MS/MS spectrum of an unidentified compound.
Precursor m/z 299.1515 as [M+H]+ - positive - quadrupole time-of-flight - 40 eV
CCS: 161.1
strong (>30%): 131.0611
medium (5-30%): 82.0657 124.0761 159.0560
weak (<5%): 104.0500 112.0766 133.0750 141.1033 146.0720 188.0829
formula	C16H18N4O2
smiles	[nH]1cc(CC(=O)NCCc2c(C)noc2C)c2cccnc12
